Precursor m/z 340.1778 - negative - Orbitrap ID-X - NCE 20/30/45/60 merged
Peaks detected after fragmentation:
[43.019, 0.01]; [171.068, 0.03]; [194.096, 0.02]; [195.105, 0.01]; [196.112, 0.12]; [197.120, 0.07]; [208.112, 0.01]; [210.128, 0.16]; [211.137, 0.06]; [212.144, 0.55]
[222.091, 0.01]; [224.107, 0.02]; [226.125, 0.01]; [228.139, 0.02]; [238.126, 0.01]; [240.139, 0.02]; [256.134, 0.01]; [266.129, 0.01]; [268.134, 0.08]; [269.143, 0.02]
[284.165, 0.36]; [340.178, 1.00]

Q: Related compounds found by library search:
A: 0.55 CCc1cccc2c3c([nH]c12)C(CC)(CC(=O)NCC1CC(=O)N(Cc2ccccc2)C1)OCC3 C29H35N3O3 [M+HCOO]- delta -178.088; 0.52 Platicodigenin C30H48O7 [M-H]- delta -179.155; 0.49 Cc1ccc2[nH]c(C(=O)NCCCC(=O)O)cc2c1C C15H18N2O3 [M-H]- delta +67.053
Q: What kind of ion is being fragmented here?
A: [M-H]-
Q: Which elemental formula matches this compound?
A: C18H23N5O2
Q: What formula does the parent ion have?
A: C18H22N5O2-
Q: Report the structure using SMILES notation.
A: CCOC(=O)C1=C(C)Nc2nnnn2C1c1ccc(C(C)(C)C)cc1
Q: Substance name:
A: ethyl 7-(4-tert-butylphenyl)-5-methyl-4,7-dihydrotetraazolo[1,5-a]pyrimidine-6-carboxylate
